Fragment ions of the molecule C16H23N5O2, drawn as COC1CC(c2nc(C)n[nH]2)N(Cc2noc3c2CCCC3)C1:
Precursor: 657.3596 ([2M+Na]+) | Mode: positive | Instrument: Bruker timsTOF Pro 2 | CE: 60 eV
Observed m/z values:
84.056 6 C3H6N3+
86.061 2 C4H8NO+
134.073 7 C7H8N3+
163.099 8 C8H11N4+
195.124 100 C9H15N4O+
217.108 2 C11H13N4O+
Ion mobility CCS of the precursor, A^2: 252.4
